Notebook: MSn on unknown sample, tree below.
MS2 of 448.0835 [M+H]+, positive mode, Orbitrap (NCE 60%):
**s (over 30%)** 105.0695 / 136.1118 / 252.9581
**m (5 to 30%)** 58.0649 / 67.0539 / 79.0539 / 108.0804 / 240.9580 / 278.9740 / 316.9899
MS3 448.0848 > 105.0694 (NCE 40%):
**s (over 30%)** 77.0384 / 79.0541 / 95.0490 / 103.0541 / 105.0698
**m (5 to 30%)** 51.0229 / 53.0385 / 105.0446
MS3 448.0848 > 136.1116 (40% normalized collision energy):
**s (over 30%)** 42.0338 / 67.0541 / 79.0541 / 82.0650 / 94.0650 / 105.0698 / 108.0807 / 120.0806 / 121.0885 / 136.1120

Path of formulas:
C18H22BrF3N3O2+ -(C10H13BrF3N3O2)-> C8H9+
C18H22BrF3N3O2+ -(C9H8BrF3N2O2)-> C9H14N+
formula	C18H21BrF3N3O2
smiles	CC1OC2(CC3CCC(C2)N3c2ncc(C(F)(F)F)cc2Br)CN(C)C1=O
